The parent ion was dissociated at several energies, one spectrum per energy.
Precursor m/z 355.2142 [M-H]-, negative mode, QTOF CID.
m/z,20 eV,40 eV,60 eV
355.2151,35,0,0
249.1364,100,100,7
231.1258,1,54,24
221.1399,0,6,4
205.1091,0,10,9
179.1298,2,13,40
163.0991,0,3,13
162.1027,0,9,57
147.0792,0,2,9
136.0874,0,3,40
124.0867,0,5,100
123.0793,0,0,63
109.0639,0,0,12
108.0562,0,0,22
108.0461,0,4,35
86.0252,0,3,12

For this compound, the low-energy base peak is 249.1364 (C12H17N4O2-) and the high-energy base peak is 124.0867 (C6H10N3-).
FRAGMENTS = 249.1364 C12H17N4O2-; 231.1258 C12H15N4O-; 205.1091 C10H13N4O-; 179.1298 C9H15N4-; 163.0991 C8H11N4-; 162.1027 C9H12N3-; 136.0874 C7H10N3-; 124.0867 C6H10N3-
FORMULA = C20H28N4O2
SMILES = CC(C)c1nc2n(n1)CC(NC(=O)C(C)(O)C(C)c1ccccc1)CC2
NAME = 2-hydroxy-2-methyl-3-phenyl-N-[2-(propan-2-yl)-5H,6H,7H,8H-[1,2,4]triazolo[1,5-a]pyridin-6-yl]butanamide
